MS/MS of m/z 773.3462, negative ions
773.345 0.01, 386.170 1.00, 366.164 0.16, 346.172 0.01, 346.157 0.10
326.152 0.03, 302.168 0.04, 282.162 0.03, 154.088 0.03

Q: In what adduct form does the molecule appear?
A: [2M-H]-
Q: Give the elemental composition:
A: C18H24F3N3O3
Q: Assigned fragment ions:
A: 386.170 C18H23F3N3O3-, 346.157 C18H21FN3O3-, 154.088 C8H12NO2-
Q: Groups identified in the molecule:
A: carboxylic acid, amide, piperidine, pyrazole, trifluoromethyl
Q: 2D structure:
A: Cc1nn(CC(F)(F)F)c(C)c1C(C)C(=O)N1CCCC2(CC2C(=O)O)C1
Q: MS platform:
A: Bruker timsTOF Pro 2
Q: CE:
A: 20/40/60 eV combined
Q: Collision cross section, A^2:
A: 263.1
